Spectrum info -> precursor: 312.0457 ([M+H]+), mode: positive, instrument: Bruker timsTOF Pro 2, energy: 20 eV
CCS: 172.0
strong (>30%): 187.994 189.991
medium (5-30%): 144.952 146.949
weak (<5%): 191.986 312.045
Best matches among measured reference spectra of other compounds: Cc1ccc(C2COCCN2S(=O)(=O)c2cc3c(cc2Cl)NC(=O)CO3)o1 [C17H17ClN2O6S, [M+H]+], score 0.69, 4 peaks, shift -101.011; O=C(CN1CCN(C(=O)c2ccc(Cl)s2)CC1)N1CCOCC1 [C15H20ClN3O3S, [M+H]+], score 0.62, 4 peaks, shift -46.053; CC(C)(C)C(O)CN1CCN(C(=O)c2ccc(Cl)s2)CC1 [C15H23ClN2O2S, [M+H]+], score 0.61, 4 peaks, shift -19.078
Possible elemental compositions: C14H14ClNO3S (+0.4 ppm), C9H14ClF4NO2S (+4.6 ppm), C12H5N7O4 (-6.0 ppm), C7H8F3N7O2S (-9.0 ppm); 73 CHNOPSFCl formulas within 10 ppm
Empirical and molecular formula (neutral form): C14H14ClNO3S
Determine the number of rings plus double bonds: 8
Annotation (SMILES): COc1ccc(OCCNC(=O)c2ccc(Cl)s2)cc1
